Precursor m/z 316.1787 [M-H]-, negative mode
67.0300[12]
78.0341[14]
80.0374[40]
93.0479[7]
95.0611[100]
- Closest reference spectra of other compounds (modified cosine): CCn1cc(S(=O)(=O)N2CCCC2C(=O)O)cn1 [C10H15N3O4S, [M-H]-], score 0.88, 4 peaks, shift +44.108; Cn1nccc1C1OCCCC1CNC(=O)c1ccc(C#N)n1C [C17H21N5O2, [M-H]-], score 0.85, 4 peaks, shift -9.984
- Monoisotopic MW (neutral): 317.1852
- State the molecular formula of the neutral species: C16H23N5O2
- Proposed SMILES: CCc1cc(C(=O)NCC2CCCOC2c2ccnn2C)[nH]n1
- Instrument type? Bruker timsTOF Pro 2
- Collision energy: 60 eV
- CCS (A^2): 180.9
